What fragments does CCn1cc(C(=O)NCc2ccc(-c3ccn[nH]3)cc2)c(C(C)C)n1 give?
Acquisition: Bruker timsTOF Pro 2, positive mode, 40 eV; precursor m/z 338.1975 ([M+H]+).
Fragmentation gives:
157.077 100
128.063 9
129.070 5
165.103 5
127.055 4
CCS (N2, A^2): 189.8
